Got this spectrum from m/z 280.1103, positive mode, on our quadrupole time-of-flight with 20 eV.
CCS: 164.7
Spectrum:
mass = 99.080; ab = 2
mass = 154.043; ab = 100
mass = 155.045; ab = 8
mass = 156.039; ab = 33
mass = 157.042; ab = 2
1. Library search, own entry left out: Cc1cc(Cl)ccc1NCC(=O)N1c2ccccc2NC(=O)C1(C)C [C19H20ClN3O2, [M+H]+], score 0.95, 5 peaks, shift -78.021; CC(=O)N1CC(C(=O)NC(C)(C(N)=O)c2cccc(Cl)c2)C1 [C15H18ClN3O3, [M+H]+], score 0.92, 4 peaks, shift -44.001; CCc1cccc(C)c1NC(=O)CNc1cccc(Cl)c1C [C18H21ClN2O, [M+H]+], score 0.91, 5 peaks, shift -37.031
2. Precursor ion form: [M+H-NH3]+
3. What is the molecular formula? C15H21ClN2O2
4. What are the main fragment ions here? 154.043 C8H9ClN+
5. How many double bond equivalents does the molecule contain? 6
6. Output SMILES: CC(C)(C)CC(=O)NC(C)(C(N)=O)c1cccc(Cl)c1
